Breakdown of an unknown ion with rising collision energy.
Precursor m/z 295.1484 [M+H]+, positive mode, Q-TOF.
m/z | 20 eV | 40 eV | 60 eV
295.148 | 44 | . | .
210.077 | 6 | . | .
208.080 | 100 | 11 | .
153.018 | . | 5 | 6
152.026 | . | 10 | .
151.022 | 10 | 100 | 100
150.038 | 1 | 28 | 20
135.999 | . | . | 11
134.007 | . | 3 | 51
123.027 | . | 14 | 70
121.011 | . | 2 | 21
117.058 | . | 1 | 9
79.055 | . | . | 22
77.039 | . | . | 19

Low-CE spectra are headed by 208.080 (C11H14NOS+); high-CE spectra are headed by 151.022 (C8H7OS+).
Fragments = 208.080 C11H14NOS+, 151.022 C8H7OS+, 150.038 C8H8NS+, 135.999 C7H4OS+, 134.007 C7H4NS+, 123.027 C7H7S+, 121.011 C7H5S+, 79.055 C6H7+
Formula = C15H22N2O2S
Smiles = C1CN(C(C)CNC(=O)c2ccccc2SC)CCO1
Name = 2-(methylsulfanyl)-N-[2-(morpholin-4-yl)propyl]benzamide
